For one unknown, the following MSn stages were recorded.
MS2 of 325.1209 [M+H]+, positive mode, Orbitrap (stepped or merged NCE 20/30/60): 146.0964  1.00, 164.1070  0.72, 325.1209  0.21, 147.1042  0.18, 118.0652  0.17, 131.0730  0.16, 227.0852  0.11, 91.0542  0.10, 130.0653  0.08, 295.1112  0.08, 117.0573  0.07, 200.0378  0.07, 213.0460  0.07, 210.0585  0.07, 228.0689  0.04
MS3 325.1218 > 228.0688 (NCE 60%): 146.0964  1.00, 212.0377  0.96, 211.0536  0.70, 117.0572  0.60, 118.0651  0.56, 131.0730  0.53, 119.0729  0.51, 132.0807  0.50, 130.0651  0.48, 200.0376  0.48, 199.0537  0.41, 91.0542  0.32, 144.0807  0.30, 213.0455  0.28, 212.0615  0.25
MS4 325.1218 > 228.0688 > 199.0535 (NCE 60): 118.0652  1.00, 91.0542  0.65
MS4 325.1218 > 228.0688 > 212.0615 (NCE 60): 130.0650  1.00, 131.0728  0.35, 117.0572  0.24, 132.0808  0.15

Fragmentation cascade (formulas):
C15H21N2O4S+ -(C5H7NO)-> C10H14NO3S+
{"formula": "C15H20N2O4S", "smiles": "CN1CCCc2ccc(S(=O)(=O)NC(=O)C3(C)COC3)cc21"}
